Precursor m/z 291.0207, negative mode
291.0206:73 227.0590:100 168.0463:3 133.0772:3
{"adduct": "[M-H]-", "candidate_formulas": "C10H13ClN2O4S (-1.6 ppm), C9H5FN8OS (-3.9 ppm), C7H12F3N2O3PS (+7.3 ppm); 69 CHNOPSFCl formulas within 10 ppm", "formula": "C10H13ClN2O4S", "rdbe": "5", "smiles": "O=S(=O)(NCCN)c1ccc(C(=O)OC)c(Cl)c1", "name": "methyl 4-[(2-aminoethyl)sulfamoyl]-2-chlorobenzoate", "instrument": "Bruker timsTOF Pro 2", "collision_energy": "20/40/60 eV combined", "ccs": "164.7"}
